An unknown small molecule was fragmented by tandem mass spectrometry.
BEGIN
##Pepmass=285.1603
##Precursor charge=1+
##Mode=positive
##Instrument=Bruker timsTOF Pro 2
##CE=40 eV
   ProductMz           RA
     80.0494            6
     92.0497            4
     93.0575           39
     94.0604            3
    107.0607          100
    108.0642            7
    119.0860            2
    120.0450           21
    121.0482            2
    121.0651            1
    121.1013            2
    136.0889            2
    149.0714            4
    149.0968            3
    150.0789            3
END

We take [M+H]+, so the intact neutral weighs 285.1603 - 1.0073 = 284.1530 Da.
formula_candidates=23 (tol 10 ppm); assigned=C17H20N2O2; error=+1.9 ppm; rdbe=9
Breaking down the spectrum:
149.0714 C8H9N2O+, loss of C9H12O
120.0450 C7H6NO+, loss of C10H15NO
107.0607 C6H7N2+, loss of C11H14O2
93.0575 C6H7N+, loss of C11H14NO2
92.0497 C6H6N+, loss of C11H15NO2
80.0494 C5H6N+, loss of C12H15NO2
Bond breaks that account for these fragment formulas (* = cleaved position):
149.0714 *CC(=O)NCc1cccnc1
107.0607 *NCc1cccnc1
93.0575 *Cc1cccnc1
92.0497 *Cc1cccnc1
Record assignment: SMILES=Cc1cc(C)c(OCC(=O)NCc2cccnc2)c(C)c1; formula=C17H20N2O2
Closely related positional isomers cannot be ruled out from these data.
